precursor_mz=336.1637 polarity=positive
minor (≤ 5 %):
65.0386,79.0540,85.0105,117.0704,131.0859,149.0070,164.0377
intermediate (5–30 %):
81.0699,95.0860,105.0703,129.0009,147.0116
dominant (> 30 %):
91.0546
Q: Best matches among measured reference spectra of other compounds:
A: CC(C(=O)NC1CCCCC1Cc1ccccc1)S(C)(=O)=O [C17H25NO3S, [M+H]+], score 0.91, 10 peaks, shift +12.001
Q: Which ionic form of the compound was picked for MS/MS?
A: [M+H]+
Q: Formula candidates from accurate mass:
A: C11H25N7OS2 (+0.7 ppm), C13H20F3N5O2 (-1.5 ppm), C18H25NO3S (+2.7 ppm), C8H23F2N7O3S (+3.9 ppm); 34 CHNOPSFCl formulas within 10 ppm
Q: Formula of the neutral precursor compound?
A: C18H25NO3S
Q: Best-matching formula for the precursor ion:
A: C18H26NO3S+
Q: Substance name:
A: N-(2-benzylcyclohexyl)-1,1-dioxo-1lambda6-thiolane-3-carboxamide
Q: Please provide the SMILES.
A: O=C(NC1CCCCC1Cc1ccccc1)C1CCS(=O)(=O)C1
Q: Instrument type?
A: Bruker timsTOF Pro 2
Q: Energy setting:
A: 40 eV
Q: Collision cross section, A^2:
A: 176.9
